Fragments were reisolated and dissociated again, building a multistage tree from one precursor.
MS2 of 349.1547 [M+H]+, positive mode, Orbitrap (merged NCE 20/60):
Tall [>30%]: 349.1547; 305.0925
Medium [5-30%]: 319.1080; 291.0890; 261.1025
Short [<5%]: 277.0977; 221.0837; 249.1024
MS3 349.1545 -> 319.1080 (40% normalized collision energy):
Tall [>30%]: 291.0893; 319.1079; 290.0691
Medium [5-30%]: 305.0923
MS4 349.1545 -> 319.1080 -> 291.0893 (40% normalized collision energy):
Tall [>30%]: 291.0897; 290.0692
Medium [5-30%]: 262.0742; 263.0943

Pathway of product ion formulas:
C21H21N2O3+ -(C2H6)-> C19H15N2O3+ -(CH2N)-> C18H13NO3+
{"formula": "C21H20N2O3", "smiles": "CCN(CC)c1ccc2cc(-c3nc4cc(C)ccc4o3)c(=O)oc2c1"}
